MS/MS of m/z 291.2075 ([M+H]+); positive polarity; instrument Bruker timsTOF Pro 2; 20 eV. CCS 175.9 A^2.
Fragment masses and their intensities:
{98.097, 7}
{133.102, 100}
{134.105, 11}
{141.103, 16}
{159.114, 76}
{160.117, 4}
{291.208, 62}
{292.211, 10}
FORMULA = C17H26N2O2
SMILES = Cc1cc(C)cc(C(C)NC(=O)NC2CCC(O)CC2)c1
